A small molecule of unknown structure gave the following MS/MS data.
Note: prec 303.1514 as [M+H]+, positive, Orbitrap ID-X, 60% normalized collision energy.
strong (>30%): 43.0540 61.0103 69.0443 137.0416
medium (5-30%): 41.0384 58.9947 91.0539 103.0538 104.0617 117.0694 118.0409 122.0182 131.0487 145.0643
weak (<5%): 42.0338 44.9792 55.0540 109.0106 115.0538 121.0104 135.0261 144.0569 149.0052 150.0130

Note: [M+H]+ assumed; M = 303.1514 - 1.0073 = 302.1441 Da.
At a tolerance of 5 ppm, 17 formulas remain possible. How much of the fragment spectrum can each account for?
C10H19FN8S +1.3 ppm, 90%
C7H20F2N8OS -2.5 ppm, 93%
C9H18N8O4 -3.2 ppm, 78%
C17H22N2OS -3.8 ppm, 100%
Looks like C17H22N2OS is the answer: fragments fit, -3.8 ppm, RDBE 8.
How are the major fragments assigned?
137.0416 C8H9S+, loss of C9H14N2O
118.0409 C8H6O+, loss of C9H17N2S
103.0538 C8H7+, loss of C9H16N2OS
91.0539 C7H7+, loss of C10H16N2OS
69.0443 C3H5N2+, loss of C14H18OS
43.0540 C3H7+, loss of C14H16N2OS
41.0384 C3H5+, loss of C14H18N2OS
Possible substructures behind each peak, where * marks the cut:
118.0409 *CCOc1ccccc1*
69.0443 *n1ccnc1
Identified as Neticonazole (C17H22N2OS); SMILES: CCCCCOc1ccccc1C(=CSC)n1ccnc1
Which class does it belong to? Phenol ethers
